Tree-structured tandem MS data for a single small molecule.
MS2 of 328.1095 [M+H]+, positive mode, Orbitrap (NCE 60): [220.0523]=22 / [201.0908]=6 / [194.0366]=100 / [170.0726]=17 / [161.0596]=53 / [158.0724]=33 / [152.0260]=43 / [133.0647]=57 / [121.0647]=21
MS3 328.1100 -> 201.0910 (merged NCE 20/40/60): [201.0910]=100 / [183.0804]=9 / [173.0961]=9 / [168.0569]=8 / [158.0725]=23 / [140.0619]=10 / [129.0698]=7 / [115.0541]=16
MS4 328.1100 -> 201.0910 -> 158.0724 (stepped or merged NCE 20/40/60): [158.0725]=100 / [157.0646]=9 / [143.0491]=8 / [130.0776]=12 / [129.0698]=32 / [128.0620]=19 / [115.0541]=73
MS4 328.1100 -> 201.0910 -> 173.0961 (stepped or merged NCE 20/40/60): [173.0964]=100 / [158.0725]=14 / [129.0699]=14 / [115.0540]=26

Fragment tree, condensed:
C19H19ClNO2+ -(C6H6ClN)-> C13H13O2+ -(C2H3O)-> C11H10O+
C19H19ClNO2+ -(C6H6ClN)-> C13H13O2+ -(CO)-> C12H13O+
{"formula": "C19H18ClNO2", "smiles": "COc1ccc(C2CC(=O)C=C(Nc3ccc(Cl)cc3)C2)cc1"}
